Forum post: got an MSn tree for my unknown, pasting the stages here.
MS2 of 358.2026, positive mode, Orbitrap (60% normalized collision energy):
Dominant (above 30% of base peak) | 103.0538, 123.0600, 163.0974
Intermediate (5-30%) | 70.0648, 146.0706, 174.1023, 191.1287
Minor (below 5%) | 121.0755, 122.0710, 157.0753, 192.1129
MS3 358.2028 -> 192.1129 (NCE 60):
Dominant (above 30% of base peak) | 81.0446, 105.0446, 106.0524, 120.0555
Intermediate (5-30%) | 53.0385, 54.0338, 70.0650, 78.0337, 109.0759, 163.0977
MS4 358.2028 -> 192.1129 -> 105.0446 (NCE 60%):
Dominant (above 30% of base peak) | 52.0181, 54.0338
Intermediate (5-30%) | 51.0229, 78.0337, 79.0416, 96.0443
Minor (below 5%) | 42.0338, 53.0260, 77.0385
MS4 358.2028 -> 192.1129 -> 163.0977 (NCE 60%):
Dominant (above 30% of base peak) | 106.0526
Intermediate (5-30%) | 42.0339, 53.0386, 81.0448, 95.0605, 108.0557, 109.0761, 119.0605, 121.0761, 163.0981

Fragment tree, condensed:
C19H25FN5O+ -(C9H11FN2)-> C10H14N3O+ -(C4H9NO)-> C6H5N2+
Adduct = [M+H]+
Formula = C19H24FN5O
Smiles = c1ccc(F)c(C(C)NC2CCN(c3nc(C(N)=O)nc(C)c3C)C2)c1
